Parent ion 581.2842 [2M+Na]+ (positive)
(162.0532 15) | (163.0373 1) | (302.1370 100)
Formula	C15H21NO4
Precursor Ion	C30H42N2NaO8+
Rdbe	6
Groups	carboxylic acid; amide; furan
Smiles	CCc1ccc(C(=O)NC2(CC(=O)O)CCCCC2)o1
Instrument	Bruker timsTOF Pro 2
Collision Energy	40 eV
Ccs	245.8
